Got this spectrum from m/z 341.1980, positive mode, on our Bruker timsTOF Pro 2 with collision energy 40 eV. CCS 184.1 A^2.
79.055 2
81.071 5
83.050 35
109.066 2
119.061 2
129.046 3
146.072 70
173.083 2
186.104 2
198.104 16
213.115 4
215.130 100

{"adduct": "[M+H]+", "candidate_formulas": "C13H30Cl2N6 (-0.5 ppm), C19H24N4O2 (+2.3 ppm), C9H22F2N10O2 (+3.5 ppm), C14H22F2N8 (-8.3 ppm); 37 CHNOPSFCl formulas within 10 ppm", "formula": "C19H24N4O2", "fragments": "215.130 C12H15N4+; 198.104 C12H12N3+; 146.072 C8H8N3+; 83.050 C5H7O+; 81.071 C6H9+", "smiles": "n1c(N2CCCC2)c(NC(=O)CCC2CCOC2)nc2ccccc12"}
